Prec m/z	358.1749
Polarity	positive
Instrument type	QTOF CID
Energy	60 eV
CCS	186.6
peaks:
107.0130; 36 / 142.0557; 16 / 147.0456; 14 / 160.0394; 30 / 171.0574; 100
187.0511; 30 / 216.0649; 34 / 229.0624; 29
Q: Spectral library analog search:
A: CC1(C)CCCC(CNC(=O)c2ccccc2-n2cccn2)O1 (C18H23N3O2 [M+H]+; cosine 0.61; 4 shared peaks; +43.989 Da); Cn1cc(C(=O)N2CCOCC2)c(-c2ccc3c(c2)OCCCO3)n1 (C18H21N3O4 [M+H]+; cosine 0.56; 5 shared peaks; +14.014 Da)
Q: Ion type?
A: [M+H]+
Q: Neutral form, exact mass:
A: 357.1689
Q: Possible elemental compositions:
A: C15H27F3NO3P (-1.2 ppm), C19H23N3O4 (-3.5 ppm), C12H25F2N5O3S (+8.4 ppm); 53 CHNOPSFCl formulas within 10 ppm
Q: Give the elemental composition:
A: C19H23N3O4
Q: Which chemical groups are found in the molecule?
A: amide, benzene ring, morpholine, pyrazole
Q: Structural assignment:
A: C1COC(C)CN1C(=O)c1cn(C)nc1-c1ccc2c(c1)OCCCO2
